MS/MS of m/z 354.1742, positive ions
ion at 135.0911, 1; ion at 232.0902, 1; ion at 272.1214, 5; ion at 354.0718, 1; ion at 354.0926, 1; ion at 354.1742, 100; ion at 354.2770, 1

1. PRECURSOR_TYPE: [M+H]+
2. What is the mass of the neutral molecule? 353.1674
3. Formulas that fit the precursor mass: C19H23N5S (-1.4 ppm), C16H21F2N5O2 (+1.7 ppm), C16H30ClFNO2P (-5.0 ppm); 24 CHNOPSFCl formulas within 5 ppm
4. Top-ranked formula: C19H23N5S
5. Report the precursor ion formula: C19H24N5S+
6. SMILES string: Cc1cnn(CC2CN(c3nc(C)nc4sc5c(c34)CCCC5)C2)c1
7. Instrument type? Orbitrap ID-X
8. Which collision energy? NCE 20
